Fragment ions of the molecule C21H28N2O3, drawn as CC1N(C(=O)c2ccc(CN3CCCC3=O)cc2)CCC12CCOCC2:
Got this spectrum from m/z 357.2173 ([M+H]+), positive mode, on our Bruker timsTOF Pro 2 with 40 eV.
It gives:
202.087 [100] 272.165 [43] 91.054 [27] 357.218 [23]
244.170 [23] 154.123 [15] 98.060 [8] 174.092 [7]
146.060 [4] 118.042 [3] 105.070 [2]
Ion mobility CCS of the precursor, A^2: 194.1
